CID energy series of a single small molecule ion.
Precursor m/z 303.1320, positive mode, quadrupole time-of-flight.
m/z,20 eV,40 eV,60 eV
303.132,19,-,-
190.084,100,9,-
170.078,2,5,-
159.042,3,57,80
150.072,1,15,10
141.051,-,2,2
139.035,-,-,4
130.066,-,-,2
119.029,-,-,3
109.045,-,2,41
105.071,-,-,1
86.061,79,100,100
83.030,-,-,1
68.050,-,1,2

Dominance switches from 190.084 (C9H11F3N+) to 86.061 (C4H8NO+) across the collision energy range.
adduct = [M+H]+
fragments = 190.084 C9H11F3N+; 159.042 C8H6F3+; 150.072 C9H9FN+; 109.045 C7H6F+; 86.061 C4H8NO+
formula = C14H17F3N2O2
smiles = CN(Cc1ccccc1C(F)(F)F)C(=O)C1COCCN1
